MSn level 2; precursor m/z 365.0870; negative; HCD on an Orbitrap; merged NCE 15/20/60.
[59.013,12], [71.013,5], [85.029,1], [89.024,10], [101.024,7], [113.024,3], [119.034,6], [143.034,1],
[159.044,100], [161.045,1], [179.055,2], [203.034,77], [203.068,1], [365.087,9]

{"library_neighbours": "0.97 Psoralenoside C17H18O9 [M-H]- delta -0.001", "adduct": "[M-H]-", "candidate_formulas": "C11H11FN10O4 (-1.6 ppm), C19H15FN4OS (-2.1 ppm), C17H18O9 (-2.2 ppm); 71 CHNOPSFCl formulas within 5 ppm", "formula": "C17H18O9", "fragments": "203.034 C11H7O4-; 159.044 C10H7O2-; 101.024 C4H5O3-; 89.024 C3H5O3-; 59.013 C2H3O2-", "class": "Carbohydrates and carbohydrate conjugates", "groups": "carboxylic acid, alcohol, glycoside, benzene ring, furan", "smiles": "c1(OC2OC(CO)C(O)C(O)C2O)c(C=CC(=O)O)ccc2occc12", "name": "Isopsoralenoside"}
